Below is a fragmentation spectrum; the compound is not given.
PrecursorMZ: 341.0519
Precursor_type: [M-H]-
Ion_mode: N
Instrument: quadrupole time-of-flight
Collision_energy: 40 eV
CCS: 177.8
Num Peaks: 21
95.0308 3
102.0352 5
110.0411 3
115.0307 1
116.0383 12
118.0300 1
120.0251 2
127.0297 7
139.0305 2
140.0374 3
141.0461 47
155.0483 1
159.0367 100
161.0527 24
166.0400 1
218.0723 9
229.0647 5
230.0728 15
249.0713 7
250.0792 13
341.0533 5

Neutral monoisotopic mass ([M-H]-): 341.0519 + 1.0073 = 342.0592 Da
126 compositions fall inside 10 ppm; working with C16H11FN4O2S (+1.5 ppm; RDBE 13).
Fragment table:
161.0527 C9H6FN2-, loss of C7H4N2O2S
159.0367 C9H4FN2-, loss of C7H6N2O2S
141.0461 C9H5N2-, loss of C7H5FN2O2S
116.0383 C7H4N2-, loss of C9H6FN2O2S
102.0352 C7H4N-, loss of C9H6FN3O2S
Formula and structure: C16H11FN4O2S; N#Cc1ccccc1NS(=O)(=O)c1cnn(-c2ccccc2F)c1
